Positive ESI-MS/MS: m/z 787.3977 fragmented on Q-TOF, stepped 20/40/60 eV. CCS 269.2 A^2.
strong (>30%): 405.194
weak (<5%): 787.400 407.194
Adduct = [2M+Na]+
Neutral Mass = 382.2039
Formula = C18H30N4O3S
